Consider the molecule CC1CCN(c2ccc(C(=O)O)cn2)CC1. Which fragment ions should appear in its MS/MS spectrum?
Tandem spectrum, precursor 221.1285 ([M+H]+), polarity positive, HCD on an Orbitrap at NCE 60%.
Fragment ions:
**tall, >30%** 151.0498 [C7H7N2O2+]
**medium, 5-30%** 55.0540 [C4H7+] / 78.0335 [C5H4N+] / 106.0283 [C6H4NO+] / 133.0393 [C7H5N2O+] / 139.0499 [C6H7N2O2+] / 177.0656 [C9H9N2O2+] / 191.0812 [C10H11N2O2+] / 219.1126
**short, <5%** 105.0443 [C6H5N2+] / 123.0548 [C6H7N2O+]
